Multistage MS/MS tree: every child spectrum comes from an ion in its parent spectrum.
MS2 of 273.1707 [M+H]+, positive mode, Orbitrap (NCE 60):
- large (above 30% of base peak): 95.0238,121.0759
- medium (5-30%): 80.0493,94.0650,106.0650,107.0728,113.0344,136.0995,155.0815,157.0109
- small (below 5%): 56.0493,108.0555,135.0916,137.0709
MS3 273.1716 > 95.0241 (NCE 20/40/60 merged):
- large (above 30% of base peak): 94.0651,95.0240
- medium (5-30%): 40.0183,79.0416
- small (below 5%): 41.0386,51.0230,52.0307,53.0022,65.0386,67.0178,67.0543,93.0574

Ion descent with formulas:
C15H21N4O+ -(C11H18N2)-> C4H3N2O+
Question: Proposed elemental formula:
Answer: C15H20N4O
Question: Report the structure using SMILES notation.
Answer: CC(c1ccncc1)N(C)C(=O)c1ccn(C(C)C)n1
